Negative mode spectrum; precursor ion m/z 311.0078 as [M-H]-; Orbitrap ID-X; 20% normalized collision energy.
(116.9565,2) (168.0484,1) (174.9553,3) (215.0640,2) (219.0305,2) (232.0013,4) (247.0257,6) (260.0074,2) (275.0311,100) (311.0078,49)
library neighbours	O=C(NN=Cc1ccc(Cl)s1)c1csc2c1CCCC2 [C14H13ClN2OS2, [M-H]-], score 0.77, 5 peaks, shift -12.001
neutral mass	312.0158
formula	C13H13ClN2OS2
precursor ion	C13H12ClN2OS2-
fragments	275.0311 C13H11N2OS2-
smiles	C(C)c1c(C(=O)NN=Cc2ccc(Cl)s2)csc1C
name	N'-[(5-chloro-2-thienyl)methylene]-4-ethyl-5-methyl-3-thiophenecarbohydrazide
